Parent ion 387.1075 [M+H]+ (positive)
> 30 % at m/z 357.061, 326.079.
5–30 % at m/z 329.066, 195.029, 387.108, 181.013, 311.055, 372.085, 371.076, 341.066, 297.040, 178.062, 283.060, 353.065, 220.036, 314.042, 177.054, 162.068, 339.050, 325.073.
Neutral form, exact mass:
386.1002
Possible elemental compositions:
C20H18O8 (+0.1 ppm), C12H19F5O8 (+0.6 ppm), C15H23N4O2PS2 (+0.6 ppm), C15H18F4O7 (+3.5 ppm), C13H20F6O4S (+4.1 ppm); 87 CHNOPSFCl formulas within 5 ppm
Give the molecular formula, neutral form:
C20H18O8
Composition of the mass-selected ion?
C20H19O8+
Give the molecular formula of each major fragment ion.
357.061 C18H13O8+; 329.066 C17H13O7+; 326.079 C18H14O6+
Which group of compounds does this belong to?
Phenylpropanoids and polyketides > Isoflavonoids > O-methylated isoflavonoids
Write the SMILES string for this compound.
COc1cc(-c2coc3cc4c(c(OC)c3c2=O)OCO4)cc(OC)c1OC
Common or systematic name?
Irisflorentin
What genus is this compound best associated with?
Iris
Which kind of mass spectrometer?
Orbitrap ID-X
Which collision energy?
NCE 45
